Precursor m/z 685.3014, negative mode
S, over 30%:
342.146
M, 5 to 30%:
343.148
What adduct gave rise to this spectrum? [2M-H]-. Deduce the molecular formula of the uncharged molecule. C18H21N3O4. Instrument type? Bruker timsTOF Pro 2. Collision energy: 20 eV. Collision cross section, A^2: 260.4.
